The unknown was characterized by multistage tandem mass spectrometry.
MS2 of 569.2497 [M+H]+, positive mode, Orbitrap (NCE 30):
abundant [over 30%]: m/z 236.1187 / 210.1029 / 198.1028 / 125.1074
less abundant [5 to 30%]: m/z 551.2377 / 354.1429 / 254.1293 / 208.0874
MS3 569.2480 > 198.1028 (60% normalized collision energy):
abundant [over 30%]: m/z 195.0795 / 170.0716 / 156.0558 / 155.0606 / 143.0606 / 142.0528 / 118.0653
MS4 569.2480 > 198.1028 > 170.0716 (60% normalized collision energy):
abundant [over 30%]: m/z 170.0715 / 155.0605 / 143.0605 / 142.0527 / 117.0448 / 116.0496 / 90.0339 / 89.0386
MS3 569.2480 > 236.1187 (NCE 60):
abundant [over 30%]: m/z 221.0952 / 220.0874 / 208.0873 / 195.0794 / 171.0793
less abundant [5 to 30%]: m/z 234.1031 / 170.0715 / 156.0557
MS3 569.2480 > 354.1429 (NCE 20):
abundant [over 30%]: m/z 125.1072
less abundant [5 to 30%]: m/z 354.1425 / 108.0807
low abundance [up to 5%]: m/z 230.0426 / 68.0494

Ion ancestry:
C29H32F3N6O3+ -(C17H20F3N3O3)-> C12H12N3+ -(C2H4)-> C10H8N3+
C29H32F3N6O3+ -(C14H18F3N3O3)-> C15H14N3+
C29H32F3N6O3+ -(C12H13N3O)-> C17H19F3N3O2+
formula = C29H31F3N6O3
smiles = c1(C2(O)CCC(NC3CCN(C(=O)CNC(=O)c4cccc(C(F)(F)F)c4)C3)CC2)ccc(-c2ncccn2)cn1
